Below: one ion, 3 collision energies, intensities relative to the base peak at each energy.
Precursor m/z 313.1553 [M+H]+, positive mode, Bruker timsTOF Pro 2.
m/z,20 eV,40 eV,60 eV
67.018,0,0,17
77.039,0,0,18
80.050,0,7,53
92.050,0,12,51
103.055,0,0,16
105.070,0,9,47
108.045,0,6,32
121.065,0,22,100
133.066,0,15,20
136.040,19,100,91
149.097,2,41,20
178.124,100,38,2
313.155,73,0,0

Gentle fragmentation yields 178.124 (C11H16NO+) as the main ion, while stronger fragmentation makes 121.065 (C8H9O+) the main ion.
- What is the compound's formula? C18H20N2O3
- Which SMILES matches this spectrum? CCOc1ccc2c(c1)CN(C(=O)c1c[nH]c(C)cc1=O)CC2
